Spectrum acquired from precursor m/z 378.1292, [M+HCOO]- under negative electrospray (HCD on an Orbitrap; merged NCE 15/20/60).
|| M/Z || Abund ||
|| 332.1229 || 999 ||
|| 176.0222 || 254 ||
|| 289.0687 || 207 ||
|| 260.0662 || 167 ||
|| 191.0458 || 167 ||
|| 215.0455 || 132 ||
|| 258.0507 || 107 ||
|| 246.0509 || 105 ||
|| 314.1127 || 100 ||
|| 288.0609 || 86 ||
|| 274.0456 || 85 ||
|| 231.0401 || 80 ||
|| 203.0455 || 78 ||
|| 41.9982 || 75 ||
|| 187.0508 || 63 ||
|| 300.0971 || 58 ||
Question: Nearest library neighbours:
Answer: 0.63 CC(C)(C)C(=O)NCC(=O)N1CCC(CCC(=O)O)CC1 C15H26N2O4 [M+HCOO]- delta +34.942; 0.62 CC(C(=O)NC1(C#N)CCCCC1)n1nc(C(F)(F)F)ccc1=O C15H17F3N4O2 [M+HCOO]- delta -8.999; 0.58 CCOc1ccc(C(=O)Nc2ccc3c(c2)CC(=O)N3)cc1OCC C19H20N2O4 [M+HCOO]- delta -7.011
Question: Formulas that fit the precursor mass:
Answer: C11H20ClN7O3 (-1.9 ppm), C20H19N3S (+3.1 ppm), C16H19N3O5 (-4.4 ppm); 24 CHNOPSFCl formulas within 5 ppm
Question: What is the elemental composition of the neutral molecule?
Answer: C16H19N3O5
Question: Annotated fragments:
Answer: 332.1229 C16H18N3O5-, 289.0687 C13H11N3O5-, 176.0222 C8H4N2O3-
Question: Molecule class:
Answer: Diazines / Pyrimidines and pyrimidine derivatives
Question: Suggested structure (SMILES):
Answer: C(C)(C)C1(O)NC(=O)C(C)n2c1nc1c(c2=O)C=C(OC)C=CO1
